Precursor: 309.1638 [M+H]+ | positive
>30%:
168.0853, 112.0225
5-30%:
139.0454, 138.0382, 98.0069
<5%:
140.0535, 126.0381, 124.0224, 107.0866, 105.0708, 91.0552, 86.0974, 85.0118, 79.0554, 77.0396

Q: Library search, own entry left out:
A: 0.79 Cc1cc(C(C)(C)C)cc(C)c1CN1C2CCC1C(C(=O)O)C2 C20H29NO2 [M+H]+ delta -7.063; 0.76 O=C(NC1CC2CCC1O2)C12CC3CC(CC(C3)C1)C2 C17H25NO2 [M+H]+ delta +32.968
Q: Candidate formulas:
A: C16H24N2O2S (+2.2 ppm), C13H23ClF2N4 (-4.6 ppm), C9H21FN8OS (+7.2 ppm); 27 CHNOPSFCl formulas within 10 ppm
Q: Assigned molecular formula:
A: C16H24N2O2S
Q: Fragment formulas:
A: 168.0853 C9H14NS+; 139.0454 C7H9NS+; 138.0382 C7H8NS+; 126.0381 C6H8NS+; 112.0225 C5H6NS+; 98.0069 C4H4NS+
Q: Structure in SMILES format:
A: CCC1CCc2c(sc(=O)n2CC(=O)N2CCCCC2)C1
Q: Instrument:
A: Bruker timsTOF Pro 2
Q: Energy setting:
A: 60 eV
Q: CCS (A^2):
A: 174.6
